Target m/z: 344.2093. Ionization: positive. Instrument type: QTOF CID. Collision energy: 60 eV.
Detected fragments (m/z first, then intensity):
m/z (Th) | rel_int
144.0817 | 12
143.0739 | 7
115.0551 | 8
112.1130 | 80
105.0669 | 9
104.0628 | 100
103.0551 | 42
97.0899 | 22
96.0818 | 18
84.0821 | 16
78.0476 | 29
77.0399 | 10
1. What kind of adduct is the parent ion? [M+H]+
2. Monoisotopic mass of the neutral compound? 343.2008
3. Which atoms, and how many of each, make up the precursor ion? C18H26N5O2+
4. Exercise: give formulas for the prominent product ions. 112.1130 C7H14N+; 104.0628 C8H8+; 103.0551 C8H7+; 97.0899 C6H11N+; 96.0818 C6H10N+; 84.0821 C5H10N+; 78.0476 C6H6+; 77.0399 C6H5+
5. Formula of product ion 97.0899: C6H11N+
6. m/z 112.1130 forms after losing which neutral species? C11H12N4O2
7. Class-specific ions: 77.0399 = phenyl
8. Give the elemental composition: C18H25N5O2
9. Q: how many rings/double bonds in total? 9
10. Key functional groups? alcohol, urea, benzene ring, pyrrolidine
11. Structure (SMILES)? CC(NC(=O)N1CCCC1C(C)(C)O)c1ccc(-n2ccnn2)cc1
